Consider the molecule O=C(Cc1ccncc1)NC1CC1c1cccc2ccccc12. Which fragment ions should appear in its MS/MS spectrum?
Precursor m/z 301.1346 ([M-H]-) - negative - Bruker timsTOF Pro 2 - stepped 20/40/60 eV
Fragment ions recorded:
No.;mass;Height;Ion
1;92.0506;1.00;C6H6N-
2;118.0293;0.06;C7H4NO-
3;208.0763;0.45;C14H10NO-
4;301.1345;0.03;C20H17N2O-
